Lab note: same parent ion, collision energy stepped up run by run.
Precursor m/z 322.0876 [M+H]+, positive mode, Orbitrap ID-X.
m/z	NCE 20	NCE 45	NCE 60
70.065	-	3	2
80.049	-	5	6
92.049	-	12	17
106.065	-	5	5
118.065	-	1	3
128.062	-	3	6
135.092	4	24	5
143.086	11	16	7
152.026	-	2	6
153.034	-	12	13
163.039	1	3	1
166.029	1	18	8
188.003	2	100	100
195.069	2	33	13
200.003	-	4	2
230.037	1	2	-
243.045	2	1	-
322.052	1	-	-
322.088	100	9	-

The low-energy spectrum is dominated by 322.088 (C16H18Cl2N3+), the high-energy spectrum by 188.003 (C8H8Cl2N+).
Fragments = 195.069 C10H12ClN2+; 188.003 C8H8Cl2N+; 166.029 C8H7ClN2+; 153.034 C8H8ClN+; 135.092 C8H11N2+; 92.049 C6H6N+
Formula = C16H17Cl2N3
Smiles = Clc1cccc(N2CCN(Cc3ccncc3)CC2)c1Cl
